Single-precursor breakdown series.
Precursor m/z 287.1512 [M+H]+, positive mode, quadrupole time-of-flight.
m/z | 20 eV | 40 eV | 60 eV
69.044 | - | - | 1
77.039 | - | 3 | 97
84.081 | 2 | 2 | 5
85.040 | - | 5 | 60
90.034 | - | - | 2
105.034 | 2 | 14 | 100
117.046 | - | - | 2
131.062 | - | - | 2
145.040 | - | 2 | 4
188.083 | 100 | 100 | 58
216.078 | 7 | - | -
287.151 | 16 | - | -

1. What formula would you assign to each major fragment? 188.083 C10H10N3O+, 85.040 C3H5N2O+, 77.039 C6H5+
2. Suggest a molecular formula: C15H18N4O2
3. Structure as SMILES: CN(CC(=O)N1CCCC1)c1noc(-c2ccccc2)n1
